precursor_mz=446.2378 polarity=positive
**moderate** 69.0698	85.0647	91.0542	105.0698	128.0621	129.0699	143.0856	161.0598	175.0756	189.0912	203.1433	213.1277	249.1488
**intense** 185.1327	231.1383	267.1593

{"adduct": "[M+NH4]+", "formula": "C21H32O9", "precursor_ion": "C21H36NO9+", "fragments": "267.1593 C15H23O4+; 231.1383 C15H19O2+; 185.1327 C14H17+", "class": "Lipids and lipid-like molecules > Prenol lipids > Terpene lactones", "groups": "lactone, alcohol, glycoside", "smiles": "C=C1C(=O)OC2CC(C)=C(C(C)CCCOC3OC(CO)C(O)C(O)C3O)C(O)C12", "instrument": "Orbitrap ID-X, MSn scans merged into one pseudo-MS2", "collision_energy": "stepped or merged NCE 15/20/40/60"}
